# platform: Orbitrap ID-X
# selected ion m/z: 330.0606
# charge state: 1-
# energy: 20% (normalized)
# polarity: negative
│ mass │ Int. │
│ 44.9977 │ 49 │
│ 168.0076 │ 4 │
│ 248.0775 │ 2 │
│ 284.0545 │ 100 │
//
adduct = [M+HCOO]-
candidate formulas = C10H12ClN5O3 (-1.6 ppm), C13H13F2NO2S (-3.9 ppm), C11H7F4N5 (-4.8 ppm); 21 CHNOPSFCl formulas within 5 ppm
formula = C10H12ClN5O3
groups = alcohol, imidazole, pyrimidine, aryl chloride
name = Cladribine
smiles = Nc1nc(Cl)nc2c1ncn2C1CC(O)C(CO)O1
